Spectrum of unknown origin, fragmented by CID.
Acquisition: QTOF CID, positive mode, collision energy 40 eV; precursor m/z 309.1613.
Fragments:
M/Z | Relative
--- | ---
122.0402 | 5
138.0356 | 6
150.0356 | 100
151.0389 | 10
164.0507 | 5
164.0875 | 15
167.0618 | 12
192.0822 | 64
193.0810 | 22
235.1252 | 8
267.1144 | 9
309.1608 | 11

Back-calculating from [M+H]+, 309.1613 - 1.0073 yields a neutral mass of 308.1540 Da.
Note: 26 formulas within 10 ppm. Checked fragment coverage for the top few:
C16H21FN2O3 +1.3 ppm, 92%
C10H22FN6O2P +4.7 ppm, 44%
C19H20N2O2 +5.0 ppm, 80%
C9H18F2N8O2 +6.3 ppm, 50%
C19H20N2O2 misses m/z 164.0875; C16H21FN2O3 gets it as C10H11FN+.
C16H21FN2O3 explains the most fragment signal, so it is taken as the formula (+1.3 ppm, 7 rings plus double bonds).
Consistent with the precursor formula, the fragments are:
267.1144 C13H16FN2O3+, loss of C3H6
235.1252 C13H16FN2O+, loss of C3H6O2
192.0822 C11H11FNO+, loss of C5H11NO2
167.0618 C8H8FN2O+, loss of C8H14O2
164.0875 C10H11FN+, loss of C6H11NO3
150.0356 C8H5FNO+, loss of C8H17NO2
138.0356 C7H5FNO+, loss of C9H17NO2
Observed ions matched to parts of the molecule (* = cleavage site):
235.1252 *C(C)NC(=O)c1ccc(N2CCCC2)c(F)c1
192.0822 *C(=O)c1ccc(N2CCCC2)c(F)c1
164.0875 *c1ccc(N2CCCC2)c(F)c1
138.0356 *NC(=O)c1ccc(*)c(F)c1
Thus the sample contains methyl 3-{[3-fluoro-4-(pyrrolidin-1-yl)phenyl]formamido}butanoate (C16H21FN2O3), drawn as COC(=O)CC(C)NC(=O)c1ccc(N2CCCC2)c(F)c1.
